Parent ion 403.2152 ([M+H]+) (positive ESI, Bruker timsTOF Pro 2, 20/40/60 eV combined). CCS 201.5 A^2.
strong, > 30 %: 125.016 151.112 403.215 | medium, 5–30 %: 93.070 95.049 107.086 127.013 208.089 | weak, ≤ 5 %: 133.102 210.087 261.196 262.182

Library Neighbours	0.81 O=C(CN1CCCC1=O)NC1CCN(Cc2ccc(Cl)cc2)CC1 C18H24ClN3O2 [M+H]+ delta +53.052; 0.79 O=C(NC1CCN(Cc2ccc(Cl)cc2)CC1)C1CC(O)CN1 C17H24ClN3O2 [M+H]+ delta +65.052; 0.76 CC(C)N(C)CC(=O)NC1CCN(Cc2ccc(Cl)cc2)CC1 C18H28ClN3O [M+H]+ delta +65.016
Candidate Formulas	C14H33ClFN6O2P (+1.0 ppm), C23H31ClN2O2 (+1.3 ppm), C19H29F3N4S (+3.5 ppm), C18H33F3O4S (+6.9 ppm); 91 CHNOPSFCl formulas within 10 ppm
Formula	C23H31ClN2O2
Fragments	208.089 C12H15ClN+, 151.112 C10H15O+, 125.016 C7H6Cl+, 95.049 C6H7O+, 93.070 C7H9+
Diagnostic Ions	125.016 = chlorobenzyl
Groups	amide; alcohol; tertiary amine; benzene ring; piperidine; aryl chloride
Smiles	O=C(NC1CCN(Cc2ccc(Cl)cc2)CC1)C12CC3CC(CC(O)(C3)C1)C2
Name	N-{1-[(4-chlorophenyl)methyl]piperidin-4-yl}-3-hydroxyadamantane-1-carboxamide
